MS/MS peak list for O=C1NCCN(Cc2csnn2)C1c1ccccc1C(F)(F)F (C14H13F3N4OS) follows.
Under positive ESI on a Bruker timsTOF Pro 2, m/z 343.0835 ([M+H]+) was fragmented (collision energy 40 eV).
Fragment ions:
Peak m/z	Relative	label
70.996	7
114.038	6
142.044	28
154.047	15
157.077	4
159.043	11	C8H6F3+
167.055	5
168.053	21
174.053	16	C8H7F3N+
175.067	5
177.083	6
185.072	10	C11H9N2O+
195.073	9	C10H9F2N2+
200.069	5	C10H9F3N+
204.070	13	C11H9FN2O+
205.077	10	C11H10FN2O+
224.076	100	C11H10F2N2O+
229.095	7	C11H12F3N2+
244.084	7
272.047	6	C11H9F3N3S+
